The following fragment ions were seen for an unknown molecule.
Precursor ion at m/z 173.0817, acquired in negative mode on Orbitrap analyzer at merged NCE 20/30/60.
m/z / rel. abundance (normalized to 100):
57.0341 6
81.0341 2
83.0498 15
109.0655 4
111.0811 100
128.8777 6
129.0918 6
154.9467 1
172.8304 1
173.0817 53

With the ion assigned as [M-H]-, the free molecule has mass 173.0817 + 1.0073 = 174.0890.
At 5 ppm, C8H14O4 stands as the lone formula (error -1.3 ppm, RDBE 2).
Major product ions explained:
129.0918 C7H13O2-, loss of carbon dioxide (CO2)
111.0811 C7H11O-, loss of CH2O3
109.0655 C7H9O-, loss of CH4O3
83.0498 C5H7O-, loss of C3H6O3
57.0341 C3H5O-, loss of C5H8O3
The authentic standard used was Octanedioic acid, C8H14O4, SMILES O=C(O)CCCCCCC(=O)O.
Natural-product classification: Fatty acids / Fatty Acids and Conjugates
Taxa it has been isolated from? Stellaria dichotoma, Rhodiola sacra and others
